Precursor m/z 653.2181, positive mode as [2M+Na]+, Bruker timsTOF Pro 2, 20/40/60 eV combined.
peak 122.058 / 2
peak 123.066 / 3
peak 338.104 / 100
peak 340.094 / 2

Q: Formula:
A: C14H21NO5S
Q: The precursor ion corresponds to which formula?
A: C28H42N2NaO10S2+
Q: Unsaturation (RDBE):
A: 5
Q: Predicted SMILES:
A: COc1cc(C)c(S(=O)(=O)C(C)C(=O)N(C)C)cc1OC
Q: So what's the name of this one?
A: 2-(4,5-dimethoxy-2-methylbenzenesulfonyl)-N,N-dimethylpropanamide
